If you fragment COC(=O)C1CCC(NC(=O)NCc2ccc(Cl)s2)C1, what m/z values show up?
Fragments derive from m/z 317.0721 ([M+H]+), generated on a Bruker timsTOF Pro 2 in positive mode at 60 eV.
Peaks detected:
|ProductMz|intensity|assignment|
|---|---|---|
|67.0554|13|C5H7+|
|69.0711|3|C5H9+|
|78.9414|5||
|84.0458|2|C4H6NO+|
|87.0004|11||
|94.9951|5|C5H3S+|
|96.0030|3|C5H4S+|
|112.0764|16|C6H10NO+|
|130.9723|100|C5H4ClS+|
